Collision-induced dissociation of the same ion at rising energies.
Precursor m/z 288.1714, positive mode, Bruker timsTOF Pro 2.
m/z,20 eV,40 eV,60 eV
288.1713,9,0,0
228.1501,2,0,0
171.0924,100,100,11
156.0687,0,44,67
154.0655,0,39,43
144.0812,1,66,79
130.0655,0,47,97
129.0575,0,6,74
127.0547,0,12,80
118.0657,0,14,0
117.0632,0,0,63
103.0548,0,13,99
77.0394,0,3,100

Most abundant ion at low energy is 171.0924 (C11H11N2+); at high energy it is 77.0394 (C6H5+).
adduct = [M+H-CH3OH]+
fragments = 171.0924 C11H11N2+; 154.0655 C11H8N+; 144.0812 C10H10N+; 130.0655 C9H8N+; 129.0575 C9H7N+; 127.0547 C10H7+; 118.0657 C8H8N+; 103.0548 C8H7+
formula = C17H25N3O3
smiles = CCC1CN(C(=O)C(CO)NC(N)=O)CCC1c1ccccc1
